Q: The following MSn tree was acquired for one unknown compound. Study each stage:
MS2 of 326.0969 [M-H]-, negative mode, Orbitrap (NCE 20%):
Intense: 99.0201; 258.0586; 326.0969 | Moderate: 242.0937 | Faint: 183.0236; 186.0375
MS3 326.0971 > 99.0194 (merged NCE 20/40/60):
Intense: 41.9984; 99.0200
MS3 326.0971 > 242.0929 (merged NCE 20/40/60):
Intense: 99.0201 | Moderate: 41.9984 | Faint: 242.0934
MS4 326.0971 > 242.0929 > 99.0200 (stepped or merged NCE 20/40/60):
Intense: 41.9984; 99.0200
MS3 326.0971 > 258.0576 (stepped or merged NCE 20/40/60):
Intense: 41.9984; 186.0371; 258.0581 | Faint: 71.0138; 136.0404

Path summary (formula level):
C17H16N3O2S- -(C14H13NS)-> C3H3N2O2-
C17H16N3O2S- -(C4H4S)-> C13H12N3O2- -(C10H9N)-> C3H3N2O2-
Anyone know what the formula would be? C17H17N3O2S
What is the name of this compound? N-[2-(1H-indol-3-yl)ethyl]-2-[(thiophen-2-yl)formamido]acetamide
Annotation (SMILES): O=C(CNC(=O)c1cccs1)NCCc1c[nH]c2ccccc12
